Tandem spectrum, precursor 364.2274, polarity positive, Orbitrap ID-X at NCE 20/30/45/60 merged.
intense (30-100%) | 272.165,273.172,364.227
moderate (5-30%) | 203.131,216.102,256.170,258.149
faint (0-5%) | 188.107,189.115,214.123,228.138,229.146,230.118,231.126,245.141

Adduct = [M+H]+
Formula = C24H29NO2
Smiles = CC1(C)CC(=O)C2=C(C1)NC1=C(C(=O)CC(C)(C)C1)C2Cc1ccccc1
